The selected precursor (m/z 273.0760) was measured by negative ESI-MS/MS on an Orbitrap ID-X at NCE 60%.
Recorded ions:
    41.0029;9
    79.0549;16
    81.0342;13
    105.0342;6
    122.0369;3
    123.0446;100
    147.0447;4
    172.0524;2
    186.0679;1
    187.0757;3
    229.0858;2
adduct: [M-H]-
formula: C15H14O5
rdbe: 9
class: Benzene and substituted derivatives / Diphenylethers
smiles: Cc1cc(O)cc(Oc2cc(C)c(C(=O)O)c(O)c2)c1
name: 10-deoxygerfelin
